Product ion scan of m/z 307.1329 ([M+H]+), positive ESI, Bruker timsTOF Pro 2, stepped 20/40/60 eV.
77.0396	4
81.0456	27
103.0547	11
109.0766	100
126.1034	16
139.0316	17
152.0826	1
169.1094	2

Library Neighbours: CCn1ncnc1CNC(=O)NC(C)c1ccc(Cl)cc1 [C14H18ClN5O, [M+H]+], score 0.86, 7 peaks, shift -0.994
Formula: C15H19ClN4O
Diagnostic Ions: 77.0396 = phenyl
Smiles: CCn1ccc(CNC(=O)NC(C)c2ccc(Cl)cc2)n1
Name: 1-[(1R)-1-(4-chlorophenyl)ethyl]-3-[(1-ethyl-1H-pyrazol-3-yl)methyl]urea
